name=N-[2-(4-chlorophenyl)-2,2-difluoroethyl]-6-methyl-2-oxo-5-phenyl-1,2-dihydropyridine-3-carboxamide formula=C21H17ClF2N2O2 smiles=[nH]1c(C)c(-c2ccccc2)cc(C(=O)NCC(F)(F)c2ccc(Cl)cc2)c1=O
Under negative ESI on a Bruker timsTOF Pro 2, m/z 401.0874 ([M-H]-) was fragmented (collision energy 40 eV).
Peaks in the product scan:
strong (>30%): 150.0119 [C8H5ClN-] 361.0747 [C21H14ClN2O2-] 381.0808 [C21H15ClFN2O2-]
medium (5-30%): 170.0176 [C8H6ClFN-] 184.0765 [C12H10NO-] 209.0718 [C13H9N2O-] 333.0797 [C20H14ClN2O-] 334.0648
weak (<5%): 196.0766 [C13H10NO-] 401.0847 [C21H16ClF2N2O2-]
